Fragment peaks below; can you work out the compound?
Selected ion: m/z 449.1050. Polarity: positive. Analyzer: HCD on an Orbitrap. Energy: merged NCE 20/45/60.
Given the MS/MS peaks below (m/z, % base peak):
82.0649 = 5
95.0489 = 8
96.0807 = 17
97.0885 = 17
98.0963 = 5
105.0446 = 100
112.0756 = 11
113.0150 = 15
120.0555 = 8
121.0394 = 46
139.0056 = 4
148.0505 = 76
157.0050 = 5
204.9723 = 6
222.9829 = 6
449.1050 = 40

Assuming [M+H]+, what neutral mass results? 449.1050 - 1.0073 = 448.0977 Da.
Mass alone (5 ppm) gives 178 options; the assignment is C20H21ClN4O4S, error +1.2 ppm, RDBE 12.
Which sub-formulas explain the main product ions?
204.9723 C7H6ClO3S+, loss of C13H16N4O
148.0505 C7H6N3O+, loss of C13H16ClNO3S
120.0555 C6H6N3+, loss of C14H16ClNO4S
113.0150 C6H6Cl+, loss of C14H16N4O4S
98.0963 C6H12N+, loss of C14H10ClN3O4S
97.0885 C6H11N+, loss of C14H11ClN3O4S
96.0807 C6H10N+, loss of C14H12ClN3O4S
Possible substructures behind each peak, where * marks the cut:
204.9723 *S(=O)(=O)c1cc(Cl)ccc1OC
148.0505 *c1nc(-c2ccncc2)no1
113.0150 *c1ccc(Cl)cc1*
98.0963 *NC1(*)CCCCC1
Structure: COc1ccc(Cl)cc1S(=O)(=O)NC1(c2nc(-c3ccncc3)no2)CCCCC1 (C20H21ClN4O4S).
